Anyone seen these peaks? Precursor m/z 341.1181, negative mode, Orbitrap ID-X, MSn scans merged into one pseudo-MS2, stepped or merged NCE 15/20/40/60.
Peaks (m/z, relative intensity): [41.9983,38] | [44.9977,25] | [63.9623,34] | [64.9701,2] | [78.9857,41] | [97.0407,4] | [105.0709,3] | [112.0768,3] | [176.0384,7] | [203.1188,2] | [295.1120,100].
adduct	[M+HCOO]-
formula	C14H20N2O3S
smiles	Cc1cccc(CNC2(C(N)=O)CCS(=O)(=O)CC2)c1
